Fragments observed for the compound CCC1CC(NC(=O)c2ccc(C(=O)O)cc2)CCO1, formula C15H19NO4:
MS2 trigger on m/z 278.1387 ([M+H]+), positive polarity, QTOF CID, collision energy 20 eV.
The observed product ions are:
Ion m/z    Abund
=====================
166.051    1000
95.086     653
149.024    538
278.139    457
222.077    120
260.130    108
113.097    62
192.066    37
